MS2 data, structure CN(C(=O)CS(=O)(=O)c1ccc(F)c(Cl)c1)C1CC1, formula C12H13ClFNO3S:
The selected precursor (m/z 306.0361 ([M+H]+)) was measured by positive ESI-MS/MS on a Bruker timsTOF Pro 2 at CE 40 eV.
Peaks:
<5% | 70.065 [C4H8N+]	147.001
5-30% | 98.060 [C5H8NO+]	108.985	112.076 [C6H10NO+]	192.953 [C6H3ClFO2S+]
>30% | 72.081 [C4H10N+]	128.990 [C6H3ClF+]	156.996 [C6H5O3S+]
Ion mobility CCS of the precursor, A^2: 163.7
